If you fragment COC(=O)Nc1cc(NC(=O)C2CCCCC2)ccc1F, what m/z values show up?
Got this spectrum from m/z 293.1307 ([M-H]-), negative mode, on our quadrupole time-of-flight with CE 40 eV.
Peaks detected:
Mz <- c(151.0314, 183.0572, 261.1046, 293.1330)
relInt <- c(100, 4, 73, 3)
ann <- c("C7H4FN2O-", "C8H8FN2O2-", "C14H14FN2O2-", "C15H18FN2O3-")
CCS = 175.0
